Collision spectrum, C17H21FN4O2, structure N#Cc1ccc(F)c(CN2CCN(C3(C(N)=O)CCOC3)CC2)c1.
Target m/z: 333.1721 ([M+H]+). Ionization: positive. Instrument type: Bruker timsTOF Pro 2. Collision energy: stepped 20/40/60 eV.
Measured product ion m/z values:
83.0611 3 C4H7N2+; 97.0787 4; 107.0297 3 C7H4F+; 112.0762 7 C6H10NO+; 125.1078 3 C7H13N2+; 126.0917 2 C7H12NO+; 134.0407 32 C8H5FN+; 154.1106 42 C8H14N2O+; 177.0828 4 C10H10FN2+; 189.0830 9 C11H10FN2+; 191.0986 2 C11H12FN2+; 216.0939 5 C12H11FN3+; 217.1020 8; 220.1252 3 C12H15FN3+; 232.1253 7 C13H15FN3+; 260.1201 4 C14H15FN3O+; 288.1513 100 C16H19FN3O+; 333.1728 97 C17H22FN4O2+
CCS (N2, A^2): 175.5
